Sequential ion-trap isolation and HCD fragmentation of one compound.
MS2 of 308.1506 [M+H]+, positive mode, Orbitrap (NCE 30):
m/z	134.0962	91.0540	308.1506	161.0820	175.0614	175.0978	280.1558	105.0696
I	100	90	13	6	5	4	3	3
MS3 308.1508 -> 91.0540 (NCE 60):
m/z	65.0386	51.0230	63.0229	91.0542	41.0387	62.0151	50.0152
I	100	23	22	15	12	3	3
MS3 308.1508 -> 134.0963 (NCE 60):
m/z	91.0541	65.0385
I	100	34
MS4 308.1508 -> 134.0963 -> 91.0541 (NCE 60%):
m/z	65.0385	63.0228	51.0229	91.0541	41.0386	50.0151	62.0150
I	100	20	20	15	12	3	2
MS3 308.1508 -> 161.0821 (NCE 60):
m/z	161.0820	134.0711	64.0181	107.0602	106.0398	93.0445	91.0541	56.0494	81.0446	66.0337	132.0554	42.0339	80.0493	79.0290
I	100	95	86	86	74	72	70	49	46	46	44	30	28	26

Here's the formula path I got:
C17H18N5O+ -(C10H11N5O)-> C7H7+
C17H18N5O+ -(C8H6N4O)-> C9H12N+ -(C2H5N)-> C7H7+
C17H18N5O+ -(C9H9NO)-> C8H9N4+
{"formula": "C17H17N5O", "smiles": "C1CN(c2nccn3nccc23)CC(=O)N1Cc1ccccc1"}
